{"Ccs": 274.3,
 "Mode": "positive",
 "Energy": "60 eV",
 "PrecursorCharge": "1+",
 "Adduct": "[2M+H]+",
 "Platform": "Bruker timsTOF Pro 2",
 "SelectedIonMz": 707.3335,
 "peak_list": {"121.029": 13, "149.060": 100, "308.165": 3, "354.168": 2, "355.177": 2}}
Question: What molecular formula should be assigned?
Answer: C21H23NO4
Question: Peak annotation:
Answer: 308.165 C20H22NO2+, 149.060 C9H9O2+, 121.029 C7H5O2+
Question: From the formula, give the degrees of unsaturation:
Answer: 11
Question: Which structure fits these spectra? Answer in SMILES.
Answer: CCOc1ccc(C(=O)N2CCC(C(=O)O)(c3ccccc3)CC2)cc1
Question: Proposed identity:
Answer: 1-(4-ethoxybenzoyl)-4-phenylpiperidine-4-carboxylic acid
